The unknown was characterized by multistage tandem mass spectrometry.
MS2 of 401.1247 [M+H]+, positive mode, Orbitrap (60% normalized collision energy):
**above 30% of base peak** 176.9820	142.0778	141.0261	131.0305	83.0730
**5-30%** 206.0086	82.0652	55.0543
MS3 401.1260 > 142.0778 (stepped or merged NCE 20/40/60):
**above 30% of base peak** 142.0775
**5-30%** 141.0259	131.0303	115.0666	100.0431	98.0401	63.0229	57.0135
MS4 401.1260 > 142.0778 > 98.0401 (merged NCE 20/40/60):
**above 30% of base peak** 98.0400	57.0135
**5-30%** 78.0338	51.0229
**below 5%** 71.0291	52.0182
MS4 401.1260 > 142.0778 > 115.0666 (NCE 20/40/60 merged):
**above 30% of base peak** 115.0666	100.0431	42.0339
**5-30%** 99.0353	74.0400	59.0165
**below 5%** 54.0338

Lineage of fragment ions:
C17H20F3N4O2S+ -(C11H11F2NO2S)-> C6H9FN3+ -(CH4N2)-> C5H5FN+
C17H20F3N4O2S+ -(C11H11F2NO2S)-> C6H9FN3+ -(CHN)-> C5H8FN2+
- What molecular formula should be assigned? C17H19F3N4O2S
- Structure, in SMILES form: Cc1ncnc(N(C)C2CCCN(S(=O)(=O)c3cc(F)cc(F)c3)C2)c1F
